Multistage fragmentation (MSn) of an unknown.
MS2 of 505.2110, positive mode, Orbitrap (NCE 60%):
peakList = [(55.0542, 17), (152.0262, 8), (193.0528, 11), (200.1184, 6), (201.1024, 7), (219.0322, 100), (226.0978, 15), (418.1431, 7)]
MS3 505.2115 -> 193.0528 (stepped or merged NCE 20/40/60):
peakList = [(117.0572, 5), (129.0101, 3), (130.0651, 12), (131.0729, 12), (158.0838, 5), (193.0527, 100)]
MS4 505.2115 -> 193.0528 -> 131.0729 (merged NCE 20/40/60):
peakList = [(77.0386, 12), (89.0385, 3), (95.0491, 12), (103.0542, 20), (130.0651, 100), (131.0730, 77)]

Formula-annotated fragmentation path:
C27H30ClN6O2+ -(C17H20N4O2)-> C10H10ClN2+
What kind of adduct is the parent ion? [M+H]+
Formula: C27H29ClN6O2
Give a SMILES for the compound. Cc1c(C(=O)Nc2ccc(N3CCC(N4CCOCC4)CC3)c(C#N)c2)cnn1-c1ccc(Cl)cc1
